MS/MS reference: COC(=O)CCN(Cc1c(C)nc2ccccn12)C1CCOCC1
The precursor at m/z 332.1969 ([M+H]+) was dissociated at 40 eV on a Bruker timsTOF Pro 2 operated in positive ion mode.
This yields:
<masses>83.049 84.045 116.071 130.087 133.076 145.077 156.102 200.128 332.197</masses>
<heights>19.5 3.5 3.3 5.8 100.0 45.2 79.1 11.9 3.0</heights>
<ion>"C5H7O+" "C4H6NO+" "C5H10NO2+" "C6H12NO2+" "C8H9N2+" "C9H9N2+" "C8H14NO2+" "C10H18NO3+" "C18H26N3O3+"</ion>
Collision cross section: 175.5
